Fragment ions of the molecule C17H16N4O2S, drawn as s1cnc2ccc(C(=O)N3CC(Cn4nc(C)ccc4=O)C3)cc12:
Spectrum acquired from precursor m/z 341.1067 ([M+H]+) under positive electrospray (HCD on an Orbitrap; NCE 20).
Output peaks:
111.055   133 = C5H7N2O+, 151.087   70 = C8H11N2O+, 162.001   367 = C8H4NOS+, 163.087   249 = C9H11N2O+, 181.097   423, 231.059   258 = C12H11N2OS+, 341.107   999 = C17H17N4O2S+
